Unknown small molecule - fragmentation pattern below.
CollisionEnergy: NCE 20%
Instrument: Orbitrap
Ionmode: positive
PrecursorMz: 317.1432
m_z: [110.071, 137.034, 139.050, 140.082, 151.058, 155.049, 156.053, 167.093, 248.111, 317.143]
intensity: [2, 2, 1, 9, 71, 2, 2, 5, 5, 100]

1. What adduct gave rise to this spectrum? [M+H]+
2. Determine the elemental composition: C16H20N4OS
3. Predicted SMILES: O=C(N1CC(Cn2cncn2)C1)C1(c2cccs2)CCCC1
